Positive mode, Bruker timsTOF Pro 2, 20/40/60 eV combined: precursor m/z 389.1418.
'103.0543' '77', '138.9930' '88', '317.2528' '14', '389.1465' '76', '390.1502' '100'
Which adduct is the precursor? [M+H]+. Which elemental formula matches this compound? C21H22ClFN2O2. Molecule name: 1-(2-chlorobenzoyl)-N-(6-fluoro-3,4-dihydro-2H-1-benzopyran-4-yl)piperidin-4-amine. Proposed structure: O=C(c1ccccc1Cl)N1CCC(NC2CCOc3ccc(F)cc32)CC1.
